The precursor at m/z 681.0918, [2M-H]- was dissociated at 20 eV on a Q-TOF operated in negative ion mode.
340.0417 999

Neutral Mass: 341.0482
Formula: C13H12FN3O5S
